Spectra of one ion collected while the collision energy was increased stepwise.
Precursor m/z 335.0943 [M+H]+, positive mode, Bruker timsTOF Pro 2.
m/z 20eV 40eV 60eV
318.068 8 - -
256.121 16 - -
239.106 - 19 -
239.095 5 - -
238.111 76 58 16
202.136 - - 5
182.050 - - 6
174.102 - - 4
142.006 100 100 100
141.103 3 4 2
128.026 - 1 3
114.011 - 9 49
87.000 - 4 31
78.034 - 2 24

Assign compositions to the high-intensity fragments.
256.121 C12H19ClN3O+; 238.111 C12H17ClN3+; 142.006 C6H5ClNO+; 114.011 C5H5ClN+; 78.034 C5H4N+
State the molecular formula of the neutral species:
C12H19ClN4O3S
Structure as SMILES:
Cn1cc(Cl)cc1C(=O)N1CCCCC1CNS(N)(=O)=O
